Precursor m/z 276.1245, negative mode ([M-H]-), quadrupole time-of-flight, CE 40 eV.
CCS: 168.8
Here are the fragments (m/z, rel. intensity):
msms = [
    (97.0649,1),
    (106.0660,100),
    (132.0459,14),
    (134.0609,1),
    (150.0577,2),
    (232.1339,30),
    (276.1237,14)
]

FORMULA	C15H19NO4
SMILES	Cc1cc(NC(=O)C2(C)CCOCC2)ccc1C(=O)O
